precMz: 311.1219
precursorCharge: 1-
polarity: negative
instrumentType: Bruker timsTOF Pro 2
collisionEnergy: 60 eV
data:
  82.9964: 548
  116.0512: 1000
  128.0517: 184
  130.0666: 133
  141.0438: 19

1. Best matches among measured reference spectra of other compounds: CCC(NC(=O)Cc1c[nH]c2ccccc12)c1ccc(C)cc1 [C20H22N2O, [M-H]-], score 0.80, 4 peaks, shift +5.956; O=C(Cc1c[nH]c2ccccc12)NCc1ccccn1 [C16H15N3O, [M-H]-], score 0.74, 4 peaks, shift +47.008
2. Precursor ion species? [M-H]-
3. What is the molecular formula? C18H20N2OS
4. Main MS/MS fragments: 130.0666 C9H8N-, 128.0517 C9H6N-, 116.0512 C8H6N-, 82.9964 C4H3S-
5. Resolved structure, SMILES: CC(C)C(NC(=O)Cc1c[nH]c2ccccc12)c1cccs1
